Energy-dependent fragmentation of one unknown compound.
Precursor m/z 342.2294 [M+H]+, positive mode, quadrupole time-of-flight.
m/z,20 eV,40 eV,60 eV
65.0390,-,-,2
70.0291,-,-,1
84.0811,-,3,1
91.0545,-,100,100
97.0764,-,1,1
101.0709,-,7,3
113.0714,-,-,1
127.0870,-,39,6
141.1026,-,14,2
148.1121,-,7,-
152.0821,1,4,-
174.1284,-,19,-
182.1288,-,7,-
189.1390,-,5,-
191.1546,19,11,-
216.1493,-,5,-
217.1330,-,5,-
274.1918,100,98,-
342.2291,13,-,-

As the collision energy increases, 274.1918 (C16H24N3O+) gives way to 91.0545 (C7H7+) as the dominant ion.
formula: C19H27N5O
name: (2R)-4-benzyl-N-[1-(1H-imidazol-1-yl)propan-2-yl]-2-methylpiperazine-1-carboxamide
smiles: CC(Cn1ccnc1)NC(=O)N1CCN(Cc2ccccc2)CC1C
